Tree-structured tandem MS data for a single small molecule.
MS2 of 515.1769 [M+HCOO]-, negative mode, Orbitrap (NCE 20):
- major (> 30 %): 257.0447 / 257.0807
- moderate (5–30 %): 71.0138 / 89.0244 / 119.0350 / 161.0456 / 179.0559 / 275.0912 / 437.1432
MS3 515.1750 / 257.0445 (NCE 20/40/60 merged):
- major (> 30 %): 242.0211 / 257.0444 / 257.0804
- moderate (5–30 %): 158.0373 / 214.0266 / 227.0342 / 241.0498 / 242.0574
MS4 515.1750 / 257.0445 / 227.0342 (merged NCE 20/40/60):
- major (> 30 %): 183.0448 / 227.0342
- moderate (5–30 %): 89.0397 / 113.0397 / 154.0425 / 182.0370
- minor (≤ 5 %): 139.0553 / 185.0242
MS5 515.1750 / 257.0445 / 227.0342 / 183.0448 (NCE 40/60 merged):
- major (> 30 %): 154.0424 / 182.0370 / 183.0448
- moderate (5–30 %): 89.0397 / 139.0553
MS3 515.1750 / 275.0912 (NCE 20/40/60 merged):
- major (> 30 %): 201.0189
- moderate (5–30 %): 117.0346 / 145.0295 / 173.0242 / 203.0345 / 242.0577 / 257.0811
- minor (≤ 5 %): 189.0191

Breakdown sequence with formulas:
C23H31O13-, minus C8H16O8 gives C15H15O5-
Question: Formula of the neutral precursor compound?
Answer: C22H30O11
Question: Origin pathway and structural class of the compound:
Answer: Shikimates and Phenylpropanoids / Coumarins
Question: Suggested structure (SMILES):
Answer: COc1cc2oc(=O)ccc2c(OC)c1CC(O)C(C)(C)OC1OC(CO)C(O)C(O)C1O
Question: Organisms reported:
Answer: Toddalia asiatica
